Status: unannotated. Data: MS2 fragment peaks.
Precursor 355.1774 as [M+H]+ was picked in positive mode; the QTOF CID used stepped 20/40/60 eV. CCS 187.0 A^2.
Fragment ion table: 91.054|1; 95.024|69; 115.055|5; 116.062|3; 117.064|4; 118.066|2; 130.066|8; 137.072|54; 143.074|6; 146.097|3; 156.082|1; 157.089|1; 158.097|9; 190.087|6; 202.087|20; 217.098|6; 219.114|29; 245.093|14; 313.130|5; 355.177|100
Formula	C19H22N4O3
Smiles	CC(C)n1cc(C(=O)N2CCc3c(cccc3N3CCOC3=O)C2)cn1
